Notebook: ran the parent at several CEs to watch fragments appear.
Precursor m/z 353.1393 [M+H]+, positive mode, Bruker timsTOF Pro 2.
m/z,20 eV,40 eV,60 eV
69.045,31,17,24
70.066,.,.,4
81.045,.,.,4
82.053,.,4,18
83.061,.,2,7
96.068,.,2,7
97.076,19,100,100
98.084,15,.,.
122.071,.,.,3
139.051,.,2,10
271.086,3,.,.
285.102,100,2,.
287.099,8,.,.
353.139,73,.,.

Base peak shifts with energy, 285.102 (C11H17N4O3S+) first, then 97.076 (C5H9N2+) at the top of the ramp.
Which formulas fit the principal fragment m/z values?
285.102 C11H17N4O3S+; 98.084 C5H10N2+; 97.076 C5H9N2+; 82.053 C4H6N2+; 69.045 C3H5N2+
Neutral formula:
C14H20N6O3S
Predicted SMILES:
CN1CCN(S(=O)(=O)c2cc(C(N)=O)n(C)c2)CC1c1ncc[nH]1
